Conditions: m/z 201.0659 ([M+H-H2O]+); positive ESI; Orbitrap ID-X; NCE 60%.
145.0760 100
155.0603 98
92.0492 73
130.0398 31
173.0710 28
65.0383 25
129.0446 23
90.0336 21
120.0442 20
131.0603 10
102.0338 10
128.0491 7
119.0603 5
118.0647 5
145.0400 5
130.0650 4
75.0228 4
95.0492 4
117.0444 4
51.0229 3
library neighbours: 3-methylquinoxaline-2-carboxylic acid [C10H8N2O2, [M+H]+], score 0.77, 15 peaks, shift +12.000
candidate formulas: C11H10N2O3 (+0.2 ppm), C8H14ClF3O (+3.0 ppm), C7H14F3O2P (+3.8 ppm), C6H13F3N2OS (-4.0 ppm); 6 CHNOPSFCl formulas within 5 ppm
formula: C11H10N2O3
smiles: O=C(O)CCc1nc2ccccc2[nH]c1=O
